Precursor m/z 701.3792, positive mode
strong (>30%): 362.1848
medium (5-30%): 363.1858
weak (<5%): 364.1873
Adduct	[2M+Na]+
Formula	C20H25N3O2
Precursor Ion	C40H50N6NaO4+
Instrument	Bruker timsTOF Pro 2
Collision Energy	40 eV
Ccs	262.2
